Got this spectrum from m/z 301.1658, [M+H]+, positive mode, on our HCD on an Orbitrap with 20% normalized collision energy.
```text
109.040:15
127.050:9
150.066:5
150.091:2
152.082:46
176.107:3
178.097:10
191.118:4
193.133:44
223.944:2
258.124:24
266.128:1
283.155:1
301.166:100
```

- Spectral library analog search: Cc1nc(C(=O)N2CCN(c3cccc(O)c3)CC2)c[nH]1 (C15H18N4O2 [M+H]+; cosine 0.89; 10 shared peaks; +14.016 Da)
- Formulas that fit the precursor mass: C16H20N4O2 (-0.3 ppm), C16H28OS2 (+1.2 ppm), C8H24N6O4S (+1.8 ppm); 15 CHNOPSFCl formulas within 5 ppm
- Candidate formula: C16H20N4O2
- Count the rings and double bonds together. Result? 9
- Which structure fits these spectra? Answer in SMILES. c1c(OC)cccc1N1CCN(C(=O)c2[nH]ncc2C)CC1
